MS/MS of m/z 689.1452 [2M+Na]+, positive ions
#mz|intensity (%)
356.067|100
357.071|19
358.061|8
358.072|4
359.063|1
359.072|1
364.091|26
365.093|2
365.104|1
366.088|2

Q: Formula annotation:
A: C15H15N3O4S
Q: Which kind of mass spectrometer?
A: Bruker timsTOF Pro 2
Q: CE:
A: 20 eV
Q: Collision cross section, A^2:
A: 255.7
